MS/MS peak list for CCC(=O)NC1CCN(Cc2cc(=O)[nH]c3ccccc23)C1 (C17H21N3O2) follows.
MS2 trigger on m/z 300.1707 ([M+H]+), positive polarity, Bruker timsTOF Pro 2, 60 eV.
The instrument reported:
above 30% of base peak	130.065 [C9H8N+]
5-30%	158.060 [C10H8NO+] 146.060 [C9H8NO+] 128.050 [C9H6N+] 115.055 103.055 77.039 [C6H5+]
below 5%	101.039 82.066 [C5H8N+]
Ion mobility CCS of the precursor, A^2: 173.1
